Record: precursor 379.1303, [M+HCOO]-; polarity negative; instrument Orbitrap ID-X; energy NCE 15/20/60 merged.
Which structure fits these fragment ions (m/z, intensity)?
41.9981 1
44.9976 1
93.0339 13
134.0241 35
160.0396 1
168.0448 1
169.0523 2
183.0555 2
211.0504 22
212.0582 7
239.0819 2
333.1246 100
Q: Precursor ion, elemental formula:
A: C21H19N2O5-
Q: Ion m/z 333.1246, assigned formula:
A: C20H17N2O3-
Q: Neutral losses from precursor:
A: CH2O2 (formic acid from the adduct) to 333.1246
Q: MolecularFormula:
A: C20H18N2O3
Q: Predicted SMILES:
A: O=C(Nc1cccc(OCCOc2ccccc2)c1)c1cccnc1
Q: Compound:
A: N-[3-(2-phenoxyethoxy)phenyl]nicotinamide
